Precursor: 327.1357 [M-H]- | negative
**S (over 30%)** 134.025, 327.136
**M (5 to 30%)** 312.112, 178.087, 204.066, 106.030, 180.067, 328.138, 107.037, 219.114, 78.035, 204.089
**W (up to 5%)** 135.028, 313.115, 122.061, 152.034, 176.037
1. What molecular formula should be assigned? C18H20N2O4
2. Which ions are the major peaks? 312.112 C17H16N2O4-; 204.066 C11H10NO3-; 178.087 C10H12NO2-; 134.025 C7H4NO2-; 106.030 C6H4NO-
3. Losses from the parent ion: CH3 (a methyl radical) to 312.112
4. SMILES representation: COc1ccc(NC(=O)C2CCCN2C(=O)c2ccoc2C)cc1
5. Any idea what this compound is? N-(4-methoxyphenyl)-1-(2-methylfuran-3-carbonyl)pyrrolidine-2-carboxamide
6. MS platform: Bruker timsTOF Pro 2
7. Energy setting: stepped 20/40/60 eV
8. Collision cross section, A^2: 182.9
